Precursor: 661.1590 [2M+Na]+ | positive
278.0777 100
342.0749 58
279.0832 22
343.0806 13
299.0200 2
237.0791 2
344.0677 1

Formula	C14H16F3NO2S
Instrument	Bruker timsTOF Pro 2
Collision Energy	60 eV
Ccs	235.5
